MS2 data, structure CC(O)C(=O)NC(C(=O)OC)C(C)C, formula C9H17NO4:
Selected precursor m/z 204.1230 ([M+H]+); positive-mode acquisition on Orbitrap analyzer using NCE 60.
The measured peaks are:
DOMINANT [30-100%]: 72.080, 55.054 | INTERMEDIATE [5-30%]: 45.033 | MINOR [0-5%]: 57.057
